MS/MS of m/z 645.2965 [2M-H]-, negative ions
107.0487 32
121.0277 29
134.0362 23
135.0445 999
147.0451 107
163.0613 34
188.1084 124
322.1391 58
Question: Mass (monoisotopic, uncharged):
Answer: 323.1521
Question: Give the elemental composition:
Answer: C20H21NO3
Question: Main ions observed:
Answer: 188.1084 C12H14NO-; 147.0451 C9H7O2-; 135.0445 C8H7O2-; 107.0487 C7H7O-
Question: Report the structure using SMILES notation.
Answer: O=C(N1CCOc2ccc(O)cc2C1)C1(c2ccccc2)CCC1
Question: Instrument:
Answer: Bruker timsTOF Pro 2
Question: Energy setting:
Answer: 60 eV
Question: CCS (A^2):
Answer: 246.1
